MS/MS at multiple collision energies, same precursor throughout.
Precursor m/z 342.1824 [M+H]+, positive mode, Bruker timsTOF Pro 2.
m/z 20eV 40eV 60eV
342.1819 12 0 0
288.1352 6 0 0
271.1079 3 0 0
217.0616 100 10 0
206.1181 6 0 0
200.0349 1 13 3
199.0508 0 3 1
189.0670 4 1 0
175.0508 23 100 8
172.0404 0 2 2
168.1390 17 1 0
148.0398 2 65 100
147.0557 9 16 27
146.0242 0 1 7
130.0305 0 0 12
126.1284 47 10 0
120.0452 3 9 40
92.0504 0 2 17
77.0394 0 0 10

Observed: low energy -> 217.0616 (C11H9N2O3+) base peak; high energy -> 148.0398 (C8H6NO2+) base peak.
Q: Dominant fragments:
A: 217.0616 C11H9N2O3+, 200.0349 C11H6NO3+, 175.0508 C9H7N2O2+, 168.1390 C10H18NO+, 148.0398 C8H6NO2+, 147.0557 C8H7N2O+, 130.0305 C8H4NO+, 126.1284 C8H16N+
Q: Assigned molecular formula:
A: C19H23N3O3
Q: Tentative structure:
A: O=C1NC(CC(=O)N(C2CCC2)C2CCC2)C(=O)Nc2ccccc21
